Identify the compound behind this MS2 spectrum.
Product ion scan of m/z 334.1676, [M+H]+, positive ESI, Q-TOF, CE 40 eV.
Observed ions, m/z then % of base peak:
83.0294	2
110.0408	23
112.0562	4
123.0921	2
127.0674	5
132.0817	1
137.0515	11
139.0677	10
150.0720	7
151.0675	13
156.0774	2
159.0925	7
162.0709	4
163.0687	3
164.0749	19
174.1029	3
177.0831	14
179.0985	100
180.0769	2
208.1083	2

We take [M+H]+, so the intact neutral weighs 334.1676 - 1.0073 = 333.1603 Da.
Elemental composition C16H20FN5O2 (+0.7 ppm, RDBE 9), picked from 34 formulas within 10 ppm.
Explained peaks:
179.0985 C10H12FN2+, loss of C6H9N3O2
177.0831 C10H10FN2+, loss of C6H11N3O2
164.0749 C9H9FN2+, loss of C7H12N3O2
151.0675 C8H8FN2+, loss of C8H13N3O2
150.0720 C9H9FN+, loss of C7H12N4O2
139.0677 C7H8FN2+, loss of C9H13N3O2
137.0515 C7H6FN2+, loss of C9H15N3O2
127.0674 C6H8FN2+, loss of C10H13N3O2
110.0408 C6H5FN+, loss of C10H16N4O2
Fragment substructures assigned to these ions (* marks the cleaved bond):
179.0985 *CCC(C*)Nc1ncc(C)cc1F
177.0831 *CCC(C*)Nc1ncc(C)cc1F
139.0677 *C(*)Nc1ncc(C)cc1F
137.0515 *C(*)Nc1ncc(C)cc1F
Annotation: Cc1cnc(NC2CCN(c3cc(=O)n(C)c(=O)n3C)C2)c(F)c1, C16H20FN5O2
